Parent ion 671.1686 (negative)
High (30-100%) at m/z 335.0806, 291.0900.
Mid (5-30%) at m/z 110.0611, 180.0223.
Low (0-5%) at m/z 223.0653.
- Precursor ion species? [2M-H]-
- What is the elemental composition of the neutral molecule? C16H17ClN2O4
- Structure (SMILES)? O=C(c1ccc(Cl)cc1)N1CCN(C(=O)C2(C(=O)O)CC2)CC1
- Which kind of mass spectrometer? Bruker timsTOF Pro 2
- Collision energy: stepped 20/40/60 eV
- Collision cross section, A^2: 248.3
